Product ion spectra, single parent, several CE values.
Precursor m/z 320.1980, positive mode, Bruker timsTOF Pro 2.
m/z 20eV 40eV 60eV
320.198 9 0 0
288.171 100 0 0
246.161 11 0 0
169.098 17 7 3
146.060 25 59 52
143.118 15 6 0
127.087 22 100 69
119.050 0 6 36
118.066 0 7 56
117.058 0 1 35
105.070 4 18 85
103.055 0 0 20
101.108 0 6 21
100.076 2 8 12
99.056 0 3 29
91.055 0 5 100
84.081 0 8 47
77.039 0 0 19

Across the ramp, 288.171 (C16H22N3O2+) is the base peak at the low end and 91.055 (C7H7+) at the high end.
{"adduct": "[M+H]+", "fragments": "288.171 C16H22N3O2+; 246.161 C14H20N3O+; 169.098 C8H13N2O2+; 146.060 C9H8NO+; 143.118 C7H15N2O+; 127.087 C6H11N2O+; 119.050 C8H7O+; 118.066 C8H8N+", "formula": "C17H25N3O3", "smiles": "COCc1ccccc1CNC(=O)N1CCCN(C(C)=O)CC1"}
